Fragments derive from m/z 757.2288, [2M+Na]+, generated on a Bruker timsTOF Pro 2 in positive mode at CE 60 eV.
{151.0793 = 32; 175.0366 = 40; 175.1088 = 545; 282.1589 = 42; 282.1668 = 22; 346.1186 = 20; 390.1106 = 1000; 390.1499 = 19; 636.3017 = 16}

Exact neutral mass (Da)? 367.1202
Assigned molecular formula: C16H21N3O5S
Structure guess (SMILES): C(=O)(O)c1cc(S(=O)(=O)Nc2cc(C)n(C(C)CC)n2)ccc1OC
